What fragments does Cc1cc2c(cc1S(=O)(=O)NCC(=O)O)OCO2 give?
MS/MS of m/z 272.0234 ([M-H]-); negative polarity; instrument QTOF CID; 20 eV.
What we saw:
135.045 , 8 "C8H7O2-"; 199.008 , 100 "C8H7O4S-"; 214.018 , 12 "C8H8NO4S-"; 272.024 , 43 "C10H10NO6S-"
